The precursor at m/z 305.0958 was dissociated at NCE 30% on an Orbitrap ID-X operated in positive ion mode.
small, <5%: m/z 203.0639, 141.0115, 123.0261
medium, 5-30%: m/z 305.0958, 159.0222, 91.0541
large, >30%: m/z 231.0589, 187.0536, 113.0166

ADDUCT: [M+H]+
NEUTRAL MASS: 304.0882
FORMULA: C15H16N2O3S
FRAGMENTS: 231.0589 C12H11N2OS+; 187.0536 C7H11N2O2S+; 159.0222 C5H7N2O2S+; 113.0166 C4H5N2S+; 91.0541 C7H7+
RDBE: 9
NAME: ethyl 2-[2-(2-phenylacetamido)-1,3-thiazol-4-yl]acetate
SMILES: CCOC(=O)Cc1csc(NC(=O)Cc2ccccc2)n1
